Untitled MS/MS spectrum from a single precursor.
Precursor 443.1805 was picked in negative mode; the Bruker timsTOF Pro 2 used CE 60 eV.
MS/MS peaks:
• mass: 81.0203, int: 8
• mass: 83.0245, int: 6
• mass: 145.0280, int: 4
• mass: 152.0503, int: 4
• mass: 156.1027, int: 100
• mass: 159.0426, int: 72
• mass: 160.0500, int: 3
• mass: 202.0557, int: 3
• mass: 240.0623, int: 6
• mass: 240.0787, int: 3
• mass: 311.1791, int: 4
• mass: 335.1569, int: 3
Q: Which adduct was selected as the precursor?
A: [M+HCOO]-
Q: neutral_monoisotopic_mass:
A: 398.1817
Q: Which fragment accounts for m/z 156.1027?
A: C8H14NO2-
Q: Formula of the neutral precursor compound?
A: C20H25F3N2O3
Q: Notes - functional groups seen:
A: amide, lactam, benzene ring, trifluoromethyl
Q: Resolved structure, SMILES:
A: CCC1(C(=O)NC2CC(=O)N(Cc3ccccc3C(F)(F)F)C2)CCOCC1
Q: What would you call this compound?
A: 4-ethyl-N-(5-oxo-1-{[2-(trifluoromethyl)phenyl]methyl}pyrrolidin-3-yl)oxane-4-carboxamide
